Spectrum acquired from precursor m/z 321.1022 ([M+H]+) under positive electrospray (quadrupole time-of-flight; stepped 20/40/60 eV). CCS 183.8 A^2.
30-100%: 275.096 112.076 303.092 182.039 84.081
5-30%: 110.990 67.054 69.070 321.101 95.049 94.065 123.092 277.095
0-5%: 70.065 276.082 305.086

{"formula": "C14H16N4O3S", "smiles": "O=C1CCCCC(C(=O)NCc2noc(-c3cccs3)n2)N1"}
